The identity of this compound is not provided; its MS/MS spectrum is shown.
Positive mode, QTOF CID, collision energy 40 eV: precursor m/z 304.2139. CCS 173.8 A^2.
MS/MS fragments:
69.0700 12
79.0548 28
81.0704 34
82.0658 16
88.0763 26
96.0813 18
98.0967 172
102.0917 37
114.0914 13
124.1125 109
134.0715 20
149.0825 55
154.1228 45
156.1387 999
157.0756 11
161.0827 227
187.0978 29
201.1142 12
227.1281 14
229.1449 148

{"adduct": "[M+H]+", "formula": "C16H25N5O", "smiles": "COCCN1CCC(CNc2nnc(C)c(C)c2C#N)CC1"}
